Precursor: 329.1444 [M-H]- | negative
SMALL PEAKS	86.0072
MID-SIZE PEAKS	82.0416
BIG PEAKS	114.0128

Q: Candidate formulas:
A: C17H22N4OS (+0.7 ppm), C12H26O10 (-2.8 ppm), C17H19FN4O2 (+7.5 ppm); 45 CHNOPSFCl formulas within 10 ppm
Q: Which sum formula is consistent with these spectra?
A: C17H22N4OS
Q: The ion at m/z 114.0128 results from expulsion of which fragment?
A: C14H17NO
Q: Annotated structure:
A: Cc1nnc(SCCC(=O)NC2CCCCc3ccccc32)[nH]1
Q: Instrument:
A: Bruker timsTOF Pro 2
Q: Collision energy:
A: 60 eV
Q: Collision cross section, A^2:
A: 258.1
